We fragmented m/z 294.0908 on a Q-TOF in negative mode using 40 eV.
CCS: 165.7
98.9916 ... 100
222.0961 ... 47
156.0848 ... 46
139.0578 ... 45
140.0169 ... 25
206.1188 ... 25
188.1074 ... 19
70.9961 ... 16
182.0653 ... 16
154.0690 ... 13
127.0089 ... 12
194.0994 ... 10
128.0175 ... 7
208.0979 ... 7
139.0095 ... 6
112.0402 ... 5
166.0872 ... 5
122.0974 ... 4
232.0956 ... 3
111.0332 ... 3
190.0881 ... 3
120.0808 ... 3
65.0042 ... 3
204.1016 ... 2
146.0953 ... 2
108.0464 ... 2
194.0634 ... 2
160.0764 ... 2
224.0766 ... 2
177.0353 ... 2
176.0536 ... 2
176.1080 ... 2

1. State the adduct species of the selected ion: [M-H]-
2. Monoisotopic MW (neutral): 295.0991
3. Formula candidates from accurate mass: C13H17N3O3S (-3.3 ppm), C11H16F3N3OS (+4.9 ppm), C21H13NO (-5.5 ppm), C10H18FN3O4S (-7.2 ppm); 35 CHNOPSFCl formulas within 10 ppm
4. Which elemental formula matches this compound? C13H17N3O3S
5. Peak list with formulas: 166.0872 C9H12NO2-; 122.0974 C8H12N-; 112.0402 C5H6NO2-; 111.0332 C5H5NO2-
6. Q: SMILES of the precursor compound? Cc1nnsc1C(=O)N1C(C(=O)O)CC2CCCCC21
